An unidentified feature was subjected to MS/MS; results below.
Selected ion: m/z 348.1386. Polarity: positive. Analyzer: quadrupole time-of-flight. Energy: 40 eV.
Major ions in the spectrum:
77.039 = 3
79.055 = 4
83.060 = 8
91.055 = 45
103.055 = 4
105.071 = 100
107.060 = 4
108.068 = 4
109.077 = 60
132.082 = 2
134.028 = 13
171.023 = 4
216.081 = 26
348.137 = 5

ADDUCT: [M+H]+
FORMULA: C17H21N3O3S
GROUPS: amide; benzene ring; pyrazole
SMILES: Cn1cc(C2CS(=O)(=O)CCN2C(=O)CCc2ccccc2)cn1
